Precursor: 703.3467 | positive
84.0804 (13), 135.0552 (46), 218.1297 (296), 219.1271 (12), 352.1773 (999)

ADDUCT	[2M+H]+
FORMULA	C19H21N5O2
SMILES	c1(=O)[nH]c2ccccc2n1C1CCN(C(=O)c2n[nH]c3c2CCC3)CC1
INSTRUMENT	Bruker timsTOF Pro 2
COLLISION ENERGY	stepped 20/40/60 eV
CCS	265.1
